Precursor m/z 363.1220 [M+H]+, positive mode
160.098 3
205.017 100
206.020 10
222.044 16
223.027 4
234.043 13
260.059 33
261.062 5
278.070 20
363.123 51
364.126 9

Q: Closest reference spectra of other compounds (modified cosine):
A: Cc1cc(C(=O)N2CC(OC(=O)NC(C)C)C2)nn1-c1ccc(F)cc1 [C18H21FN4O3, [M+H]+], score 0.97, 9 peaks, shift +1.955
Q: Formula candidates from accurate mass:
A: C17H19ClN4O3 (+0.4 ppm), C12H24F2N2O4S2 (+0.5 ppm), C23H19FOS (+1.8 ppm), C13H15ClN10O (+7.8 ppm); 113 CHNOPSFCl formulas within 10 ppm
Q: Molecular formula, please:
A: C17H19ClN4O3
Q: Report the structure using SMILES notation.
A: CC(C)NC(=O)OC1CN(C(=O)c2ccn(-c3ccccc3Cl)n2)C1
Q: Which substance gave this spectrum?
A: 1-[1-(2-chlorophenyl)-1H-pyrazole-3-carbonyl]azetidin-3-yl N-(propan-2-yl)carbamate
Q: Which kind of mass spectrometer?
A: Bruker timsTOF Pro 2
Q: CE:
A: 20 eV
Q: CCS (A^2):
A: 191.6
